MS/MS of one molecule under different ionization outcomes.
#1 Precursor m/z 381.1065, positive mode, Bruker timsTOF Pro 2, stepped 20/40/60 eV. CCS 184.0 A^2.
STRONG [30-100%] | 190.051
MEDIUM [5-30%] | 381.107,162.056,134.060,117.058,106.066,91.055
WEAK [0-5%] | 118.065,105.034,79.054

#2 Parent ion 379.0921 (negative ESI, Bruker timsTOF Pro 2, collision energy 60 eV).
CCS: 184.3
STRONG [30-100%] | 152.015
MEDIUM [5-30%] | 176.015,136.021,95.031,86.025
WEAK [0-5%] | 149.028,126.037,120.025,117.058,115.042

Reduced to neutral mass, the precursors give 380.0992 from 381.1065 as [M+H]+, 380.0994 from 379.0921 as [M-H]-.
{"formula": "C18H15F3N2O4", "fragments": "from the [M+H]+ precursor, 162.056 C9H8NO2+, 134.060 C8H8NO+, 118.065 C8H8N+, 117.058 C8H7N+, 106.066 C7H8N+", "smiles": "O=C(Nc1ccc(F)cc1OCC(F)F)c1cccc(N2CCOC2=O)c1"}
